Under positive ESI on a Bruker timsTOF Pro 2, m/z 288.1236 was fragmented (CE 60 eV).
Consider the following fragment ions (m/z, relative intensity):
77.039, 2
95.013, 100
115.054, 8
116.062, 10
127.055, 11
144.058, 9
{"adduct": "[M+H]+", "formula": "C16H17NO4", "smiles": "c1ccc(C2CC(O)CN2C(=O)c2ccoc2)cc1OC"}
